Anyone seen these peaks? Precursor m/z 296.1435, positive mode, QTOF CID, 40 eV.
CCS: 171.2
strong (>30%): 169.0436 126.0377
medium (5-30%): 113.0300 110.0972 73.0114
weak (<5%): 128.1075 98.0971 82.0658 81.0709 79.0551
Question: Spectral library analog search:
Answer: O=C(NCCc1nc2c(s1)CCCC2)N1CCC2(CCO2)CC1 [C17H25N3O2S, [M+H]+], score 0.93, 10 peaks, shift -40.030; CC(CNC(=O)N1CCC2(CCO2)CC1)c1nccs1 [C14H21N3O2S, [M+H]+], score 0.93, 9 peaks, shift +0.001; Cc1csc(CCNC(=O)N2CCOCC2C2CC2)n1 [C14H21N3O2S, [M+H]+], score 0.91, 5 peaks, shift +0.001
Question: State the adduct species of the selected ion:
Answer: [M+H]+
Question: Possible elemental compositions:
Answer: C14H18F5N (+1.0 ppm), C14H21N3O2S (+2.6 ppm), C15H22NO3P (+8.4 ppm); 22 CHNOPSFCl formulas within 10 ppm
Question: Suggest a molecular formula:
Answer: C14H21N3O2S
Question: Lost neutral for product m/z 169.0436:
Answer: C7H13NO
Question: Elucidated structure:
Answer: C(=O)(NCCc1nc(C)cs1)N1CCC2(CCO2)CC1
